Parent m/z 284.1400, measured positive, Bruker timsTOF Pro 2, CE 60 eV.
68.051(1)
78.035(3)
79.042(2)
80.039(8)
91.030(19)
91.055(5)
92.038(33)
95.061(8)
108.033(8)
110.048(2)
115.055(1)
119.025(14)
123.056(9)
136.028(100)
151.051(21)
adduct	[M+H]+
formula	C16H17N3O2
fragments	151.051 C7H7N2O2+, 136.028 C6H4N2O2+, 123.056 C6H7N2O+, 119.025 C6H3N2O+, 108.033 C5H4N2O+, 95.061 C5H7N2+, 92.038 C5H4N2+, 91.030 C5H3N2+
smiles	COc1ncccc1NC(=O)N1CCC1c1ccccc1
